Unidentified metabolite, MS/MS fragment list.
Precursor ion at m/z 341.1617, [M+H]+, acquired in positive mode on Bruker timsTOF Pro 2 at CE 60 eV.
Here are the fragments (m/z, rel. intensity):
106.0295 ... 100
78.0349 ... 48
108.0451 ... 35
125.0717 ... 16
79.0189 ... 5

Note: [M+H]+ assumed; M = 341.1617 - 1.0073 = 340.1544 Da.
10 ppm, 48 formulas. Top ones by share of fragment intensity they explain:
C11H20N10OS +0.6 ppm, 100%
C15H21FN4O4 -0.8 ppm, 100%
C18H20N4O3 +2.6 ppm, 100%
Equal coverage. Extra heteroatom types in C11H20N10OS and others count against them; C18H20N4O3 stands (+2.6 ppm, RDBE 11).
Formulas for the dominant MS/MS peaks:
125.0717 C6H9N2O+, loss of C12H12N2O2
108.0451 C6H6NO+, loss of C12H15N3O2
106.0295 C6H4NO+, loss of C12H17N3O2
79.0189 C5H3O+, loss of C13H18N4O2
78.0349 C5H4N+, loss of C13H17N3O3
Confirmed: CC(=O)NCc1cc(OC2CCN(Cc3ccc(C#N)o3)C2)ccn1 (C18H20N4O3).
